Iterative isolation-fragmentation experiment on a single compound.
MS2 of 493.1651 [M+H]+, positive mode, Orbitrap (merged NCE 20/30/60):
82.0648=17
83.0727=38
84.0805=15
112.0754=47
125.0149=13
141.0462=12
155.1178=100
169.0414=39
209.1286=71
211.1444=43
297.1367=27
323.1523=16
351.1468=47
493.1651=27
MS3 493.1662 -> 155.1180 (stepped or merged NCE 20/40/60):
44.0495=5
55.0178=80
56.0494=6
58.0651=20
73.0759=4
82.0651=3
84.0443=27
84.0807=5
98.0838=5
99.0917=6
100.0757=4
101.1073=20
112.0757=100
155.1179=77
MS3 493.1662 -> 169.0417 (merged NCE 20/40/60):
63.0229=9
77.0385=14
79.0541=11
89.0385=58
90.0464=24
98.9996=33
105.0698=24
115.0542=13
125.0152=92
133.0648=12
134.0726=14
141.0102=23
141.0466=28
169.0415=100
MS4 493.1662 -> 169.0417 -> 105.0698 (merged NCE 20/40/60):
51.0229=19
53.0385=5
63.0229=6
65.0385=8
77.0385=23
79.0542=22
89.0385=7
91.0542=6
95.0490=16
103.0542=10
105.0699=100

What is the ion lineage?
C25H31Cl2N2O4+ -(C17H16Cl2O3)-> C8H15N2O+
C25H31Cl2N2O4+ -(C16H21ClN2O3)-> C9H10ClO+ -(CHClO)-> C8H9+
formula	C25H30Cl2N2O4
smiles	Cc1cc(Cl)ccc1OC(C)C(=O)N1CCCN(C(=O)C(C)Oc2ccc(Cl)cc2C)CC1
